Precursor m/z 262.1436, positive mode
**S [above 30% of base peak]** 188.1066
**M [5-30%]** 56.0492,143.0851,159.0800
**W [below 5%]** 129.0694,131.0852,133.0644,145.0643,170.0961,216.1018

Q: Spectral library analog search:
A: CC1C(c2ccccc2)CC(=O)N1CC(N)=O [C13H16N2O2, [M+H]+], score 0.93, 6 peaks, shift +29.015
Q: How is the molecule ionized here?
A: [M+H]+
Q: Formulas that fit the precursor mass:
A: C13H21F2NS (+0.2 ppm), C15H19NO3 (-0.7 ppm), C10H20ClN5O (+2.6 ppm), C8H19N7OS (-3.3 ppm), C10H19F4NO2 (+4.3 ppm); 6 CHNOPSFCl formulas within 5 ppm
Q: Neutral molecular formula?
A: C15H19NO3
Q: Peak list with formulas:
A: 188.1066 C12H14NO+, 159.0800 C11H11O+, 143.0851 C11H11+, 56.0492 C3H6N+
Q: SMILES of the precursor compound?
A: CCOC(=O)CN1C(=O)CC(c2ccccc2)C1C
Q: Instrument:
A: Orbitrap ID-X
Q: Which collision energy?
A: NCE 30%
